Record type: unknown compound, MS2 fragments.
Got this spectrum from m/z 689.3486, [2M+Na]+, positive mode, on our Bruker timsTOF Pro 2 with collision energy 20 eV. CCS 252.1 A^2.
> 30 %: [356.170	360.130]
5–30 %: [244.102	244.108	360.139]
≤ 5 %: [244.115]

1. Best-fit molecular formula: C16H23N5O3
2. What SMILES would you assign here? CC(C)c1nc(C2CCCN2Cc2cc(=O)n(C)c(=O)n2C)no1
